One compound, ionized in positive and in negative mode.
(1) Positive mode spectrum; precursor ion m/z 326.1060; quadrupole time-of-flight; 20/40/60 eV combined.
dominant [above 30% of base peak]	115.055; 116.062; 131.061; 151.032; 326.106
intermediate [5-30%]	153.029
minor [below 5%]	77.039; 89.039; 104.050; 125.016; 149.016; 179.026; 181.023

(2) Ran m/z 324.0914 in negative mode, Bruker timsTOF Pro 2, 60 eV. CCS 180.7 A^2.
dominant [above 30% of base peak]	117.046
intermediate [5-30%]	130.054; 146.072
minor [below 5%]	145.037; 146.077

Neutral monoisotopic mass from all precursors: 325.0987 from 326.1060 as [M+H]+, 325.0987 from 324.0914 as [M-H]-.
Question: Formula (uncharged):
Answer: C18H16ClN3O
Question: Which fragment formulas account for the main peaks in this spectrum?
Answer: from the [M-H]- precursor, 146.072 C8H8N3-, 130.054 C8H6N2-, 117.046 C7H5N2-
Question: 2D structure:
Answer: c1cc(C2(C(=O)NCc3nc4ccccc4[nH]3)CC2)ccc1Cl
Question: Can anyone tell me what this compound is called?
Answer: N-[(1H-1,3-benzodiazol-2-yl)methyl]-1-(4-chlorophenyl)cyclopropane-1-carboxamide
